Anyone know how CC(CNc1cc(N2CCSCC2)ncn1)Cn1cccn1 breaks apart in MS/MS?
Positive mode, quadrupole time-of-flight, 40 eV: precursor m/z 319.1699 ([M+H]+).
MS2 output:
strong (>30%): 251.1330 [C12H19N4S+] 209.0858 [C9H13N4S+] 123.0921 [C7H11N2+]
medium (5-30%): 177.1139 [C9H13N4+]
weak (<5%): 81.0452 [C4H5N2+] 181.0545 [C7H9N4S+] 319.1705 [C15H23N6S+] 223.1013 [C10H15N4S+]
Ion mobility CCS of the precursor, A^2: 178.1
